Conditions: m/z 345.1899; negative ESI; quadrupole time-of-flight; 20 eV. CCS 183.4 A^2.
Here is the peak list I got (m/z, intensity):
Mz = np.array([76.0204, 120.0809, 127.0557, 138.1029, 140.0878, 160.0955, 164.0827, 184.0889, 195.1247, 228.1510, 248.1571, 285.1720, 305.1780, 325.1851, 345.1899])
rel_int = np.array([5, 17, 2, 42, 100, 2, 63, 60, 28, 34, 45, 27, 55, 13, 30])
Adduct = [M-H]-
Neutral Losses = FH (hydrogen fluoride) to 325.1851
Formula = C16H25F3N4O
Name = 1-methyl-3-[1-methyl-3-(propan-2-yl)-1H-pyrazol-4-yl]-1-[(1S,2R)-2-(trifluoromethyl)cyclohexyl]urea
Smiles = CC(C)c1nn(C)cc1NC(=O)N(C)C1CCCCC1C(F)(F)F
